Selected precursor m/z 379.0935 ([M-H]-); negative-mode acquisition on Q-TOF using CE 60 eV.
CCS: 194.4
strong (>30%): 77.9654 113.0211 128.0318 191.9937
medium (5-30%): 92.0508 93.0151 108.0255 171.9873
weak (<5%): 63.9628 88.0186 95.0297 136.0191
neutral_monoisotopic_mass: 380.1006. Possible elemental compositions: C18H18F2N2O3S (+0.4 ppm), C12H20N4O8S (+1.6 ppm), C14H27Cl2FO4S (+4.4 ppm); 162 CHNOPSFCl formulas within 10 ppm. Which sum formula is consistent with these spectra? C18H18F2N2O3S. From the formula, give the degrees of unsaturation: 10. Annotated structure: O=C(Nc1ccccc1)C1CCN(S(=O)(=O)c2cccc(F)c2F)CC1.
